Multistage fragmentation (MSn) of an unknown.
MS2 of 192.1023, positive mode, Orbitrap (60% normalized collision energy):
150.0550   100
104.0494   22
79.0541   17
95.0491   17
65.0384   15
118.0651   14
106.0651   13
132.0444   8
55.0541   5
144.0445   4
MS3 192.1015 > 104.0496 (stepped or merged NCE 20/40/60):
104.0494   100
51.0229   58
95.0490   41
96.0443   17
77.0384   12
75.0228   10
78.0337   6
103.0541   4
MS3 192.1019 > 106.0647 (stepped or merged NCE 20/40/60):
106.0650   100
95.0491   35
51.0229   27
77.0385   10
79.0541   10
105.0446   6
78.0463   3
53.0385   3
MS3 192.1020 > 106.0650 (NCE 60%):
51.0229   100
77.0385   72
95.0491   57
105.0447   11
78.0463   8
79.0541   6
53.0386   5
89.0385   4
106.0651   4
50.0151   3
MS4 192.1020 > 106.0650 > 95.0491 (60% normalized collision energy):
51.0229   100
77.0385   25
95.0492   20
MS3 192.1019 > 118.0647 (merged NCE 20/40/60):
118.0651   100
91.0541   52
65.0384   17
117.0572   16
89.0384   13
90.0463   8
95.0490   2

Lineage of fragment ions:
C11H14NO2+ -(C4H8O2)-> C7H6N+
C11H14NO2+ -(C4H6O2)-> C7H8N+
C11H14NO2+ -(C4H6O2)-> C7H8N+
C11H14NO2+ -(C3H6O2)-> C8H8N+
What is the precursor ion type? [M+H]+
Best-fit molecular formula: C11H13NO2
SMILES: O=C(O)c1cccc(N2CCCC2)c1
